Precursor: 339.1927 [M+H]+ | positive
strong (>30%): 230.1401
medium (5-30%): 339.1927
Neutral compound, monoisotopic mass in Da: 338.1855. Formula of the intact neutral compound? C18H22N6O. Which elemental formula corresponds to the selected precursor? C18H23N6O+. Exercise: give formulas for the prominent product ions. 230.1401 C12H16N5+. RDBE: 11. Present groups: pyridine; piperidine; pyrazole; pyrimidine. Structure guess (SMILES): Cc1cccnc1OCC1CCN(c2ncnc3c2cnn3C)CC1. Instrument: Orbitrap ID-X. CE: NCE 20.
